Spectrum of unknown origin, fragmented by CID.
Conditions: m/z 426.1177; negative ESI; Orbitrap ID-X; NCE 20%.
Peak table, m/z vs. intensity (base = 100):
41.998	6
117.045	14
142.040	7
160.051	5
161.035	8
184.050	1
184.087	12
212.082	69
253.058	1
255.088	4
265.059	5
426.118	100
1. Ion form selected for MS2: [M-H]-
2. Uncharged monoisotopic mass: 427.1256
3. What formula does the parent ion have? C21H15F3N5O2-
4. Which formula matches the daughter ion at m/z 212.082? C12H10N3O-
5. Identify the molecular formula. C21H16F3N5O2
6. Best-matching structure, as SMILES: O=C(c1n[nH]c2ccccc12)N1CCCC1c1nc(-c2cccc(C(F)(F)F)c2)no1
7. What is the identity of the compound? 3-(2-{3-[3-(TRIFLUOROMETHYL)PHENYL]-1,2,4-OXADIAZOL-5-YL}PYRROLIDINE-1-CARBONYL)-1H-INDAZOLE
